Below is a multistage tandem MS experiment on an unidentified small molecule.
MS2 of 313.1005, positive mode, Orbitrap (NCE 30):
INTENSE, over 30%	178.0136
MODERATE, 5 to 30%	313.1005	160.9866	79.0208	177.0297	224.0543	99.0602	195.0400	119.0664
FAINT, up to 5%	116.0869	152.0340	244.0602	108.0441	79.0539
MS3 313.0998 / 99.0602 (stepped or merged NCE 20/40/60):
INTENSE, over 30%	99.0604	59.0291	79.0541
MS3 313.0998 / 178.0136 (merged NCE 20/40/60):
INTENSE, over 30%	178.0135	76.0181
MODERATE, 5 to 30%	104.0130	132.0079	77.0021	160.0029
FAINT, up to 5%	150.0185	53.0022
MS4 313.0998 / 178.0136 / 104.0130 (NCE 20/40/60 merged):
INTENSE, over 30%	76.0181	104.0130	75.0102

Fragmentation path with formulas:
C14H15F2N2O4+, minus C8H7FN2O4 gives C6H8F+
C14H15F2N2O4+, minus C6H11F2N gives C8H4NO4+, minus C2H2O3 gives C6H2NO+
{"adduct": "[M+H]+", "formula": "C14H14F2N2O4", "name": "5-[(1,1-difluoro-2-methylpent-4-en-2-yl)carbamoyl]-4H-furo[3,2-b]pyrrole-3-carboxylic acid", "smiles": "C=CCC(C)(NC(=O)c1cc2occ(C(=O)O)c2[nH]1)C(F)F"}
